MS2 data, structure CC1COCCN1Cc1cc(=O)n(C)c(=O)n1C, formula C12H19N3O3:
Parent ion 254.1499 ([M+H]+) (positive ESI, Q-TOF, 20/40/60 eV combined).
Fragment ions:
**Abundant (over 30%)** 114.0919; 254.1504
**Less abundant (5 to 30%)** 125.0715; 141.0663
**Low abundance (up to 5%)** 100.0761; 155.0820
Ion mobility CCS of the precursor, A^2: 161.3
